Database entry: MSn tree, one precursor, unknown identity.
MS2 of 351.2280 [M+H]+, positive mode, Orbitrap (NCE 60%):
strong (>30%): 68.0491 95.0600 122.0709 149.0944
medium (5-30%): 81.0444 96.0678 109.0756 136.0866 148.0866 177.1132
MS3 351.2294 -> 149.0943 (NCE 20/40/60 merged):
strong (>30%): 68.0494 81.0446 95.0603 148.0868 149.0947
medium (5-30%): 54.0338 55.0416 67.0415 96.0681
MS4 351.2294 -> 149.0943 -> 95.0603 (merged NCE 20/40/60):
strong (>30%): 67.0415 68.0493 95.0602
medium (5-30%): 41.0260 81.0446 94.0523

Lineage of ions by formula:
C20H27N6+ -(C12H16N3)-> C8H11N3+
FORMULA: C20H26N6
SMILES: CC(C)(C)c1nc2ccccc2n1C1CN(Cc2nnc3n2CCC3)C1
